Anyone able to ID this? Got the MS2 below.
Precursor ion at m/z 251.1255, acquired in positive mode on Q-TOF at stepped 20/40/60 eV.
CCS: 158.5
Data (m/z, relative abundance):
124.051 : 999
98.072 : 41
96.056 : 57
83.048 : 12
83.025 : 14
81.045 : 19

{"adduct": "[M+H]+", "formula": "C10H14N6O2", "smiles": "Cc1noc(C(C)NC(=O)Nc2ccnn2C)n1"}
